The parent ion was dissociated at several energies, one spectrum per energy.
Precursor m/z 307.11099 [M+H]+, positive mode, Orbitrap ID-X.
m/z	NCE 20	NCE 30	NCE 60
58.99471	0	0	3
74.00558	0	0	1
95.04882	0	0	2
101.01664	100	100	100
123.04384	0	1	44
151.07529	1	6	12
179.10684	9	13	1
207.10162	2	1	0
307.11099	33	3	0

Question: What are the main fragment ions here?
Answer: 179.10684 C11H15O2+; 151.07529 C9H11O2+; 101.01664 C3H5N2S+
Question: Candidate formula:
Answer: C15H18N2O3S
Question: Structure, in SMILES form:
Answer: CCOc1ccc(CC(=O)Nc2nccs2)cc1OCC
